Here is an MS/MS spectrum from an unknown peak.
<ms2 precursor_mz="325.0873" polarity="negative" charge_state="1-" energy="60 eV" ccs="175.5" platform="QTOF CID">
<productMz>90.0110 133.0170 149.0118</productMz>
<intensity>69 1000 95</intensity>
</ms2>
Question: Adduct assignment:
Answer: [M-H]-
Question: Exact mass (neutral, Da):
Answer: 326.0936
Question: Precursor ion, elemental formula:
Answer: C14H17N2O5S-
Question: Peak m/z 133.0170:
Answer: C7H3NO2-
Question: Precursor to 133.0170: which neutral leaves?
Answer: C7H14NO3S
Question: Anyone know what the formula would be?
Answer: C14H18N2O5S
Question: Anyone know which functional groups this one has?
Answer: sulfonamide, benzene ring, morpholine
Question: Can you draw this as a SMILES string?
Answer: CCC1(C)CN(S(=O)(=O)c2ccc3[nH]c(=O)oc3c2)CCO1
